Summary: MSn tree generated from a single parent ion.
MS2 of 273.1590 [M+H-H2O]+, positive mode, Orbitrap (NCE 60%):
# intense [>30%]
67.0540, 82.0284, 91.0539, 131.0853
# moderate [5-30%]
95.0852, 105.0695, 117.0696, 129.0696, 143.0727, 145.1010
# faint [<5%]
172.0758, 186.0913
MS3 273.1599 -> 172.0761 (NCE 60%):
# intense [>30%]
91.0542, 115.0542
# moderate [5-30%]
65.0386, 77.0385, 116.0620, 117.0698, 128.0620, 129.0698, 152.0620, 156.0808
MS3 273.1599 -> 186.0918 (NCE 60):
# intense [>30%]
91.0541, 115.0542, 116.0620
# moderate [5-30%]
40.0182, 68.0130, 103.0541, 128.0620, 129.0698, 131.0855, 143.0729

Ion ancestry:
C16H21N2O2+ -(C5H11NO)-> C11H10NO+
C16H21N2O2+ -(C4H9NO)-> C12H12NO+
{"formula": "C16H22N2O3", "class": "Lipids and lipid-like molecules > Fatty Acyls > Fatty amides", "smiles": "CC(=CC=CC=CCc1cnco1)C(O)C(C)(C)C(N)=O", "name": "Phthoxazolin", "main_genus": "Streptomyces"}
